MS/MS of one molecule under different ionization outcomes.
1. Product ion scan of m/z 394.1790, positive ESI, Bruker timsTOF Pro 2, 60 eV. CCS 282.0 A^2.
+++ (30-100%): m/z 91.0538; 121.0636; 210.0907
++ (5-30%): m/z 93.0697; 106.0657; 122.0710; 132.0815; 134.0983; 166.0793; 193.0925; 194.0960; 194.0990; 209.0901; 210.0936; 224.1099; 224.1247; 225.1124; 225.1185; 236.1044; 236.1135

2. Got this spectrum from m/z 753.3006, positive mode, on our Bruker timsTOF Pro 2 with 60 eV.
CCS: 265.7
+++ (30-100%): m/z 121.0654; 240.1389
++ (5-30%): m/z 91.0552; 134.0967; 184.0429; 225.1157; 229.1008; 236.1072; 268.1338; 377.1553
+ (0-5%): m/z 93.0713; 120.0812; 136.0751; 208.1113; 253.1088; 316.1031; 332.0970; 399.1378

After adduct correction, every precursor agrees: 376.1452 from 394.1790 as [M+NH4]+; 376.1467 from 753.3006 as [2M+H]+.
Neutral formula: C19H24N2O4S. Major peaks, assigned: from the [2M+H]+ precursor, 268.1338 C17H18NO2+, 240.1389 C16H18NO+, 229.1008 C10H17N2O2S+, 134.0967 C9H12N+, 121.0654 C8H9O+. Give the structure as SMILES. c1ccc(OC)c(CC(=O)Nc2cc(S(=O)(=O)N(C)C)cc(C)c2C)c1.
